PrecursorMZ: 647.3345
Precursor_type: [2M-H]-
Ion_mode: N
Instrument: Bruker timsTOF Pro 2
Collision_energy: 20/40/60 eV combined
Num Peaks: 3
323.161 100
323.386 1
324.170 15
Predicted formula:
C17H20N6O
Which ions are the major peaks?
323.161 C17H19N6O-
